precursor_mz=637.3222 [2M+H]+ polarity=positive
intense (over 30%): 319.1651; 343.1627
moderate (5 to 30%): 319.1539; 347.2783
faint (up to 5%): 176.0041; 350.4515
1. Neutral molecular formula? C17H22N2O4
2. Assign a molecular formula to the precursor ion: C34H45N4O8+
3. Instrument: Bruker timsTOF Pro 2
4. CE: stepped 20/40/60 eV
5. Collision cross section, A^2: 257.7
